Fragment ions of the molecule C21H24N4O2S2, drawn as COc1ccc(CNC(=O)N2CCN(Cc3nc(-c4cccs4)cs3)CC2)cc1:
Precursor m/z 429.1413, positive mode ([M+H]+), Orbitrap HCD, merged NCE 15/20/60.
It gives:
ProductMz | Intensity | Annotation
----- | ----- | -----
56.0493 | 59 | C3H6N+
70.0649 | 72 | C4H8N+
99.0914 | 621 | C5H11N2+
121.0645 | 332 | C8H9O+
179.9937 | 65 | C8H6NS2+
266.0781 | 999 | C12H16N3S2+
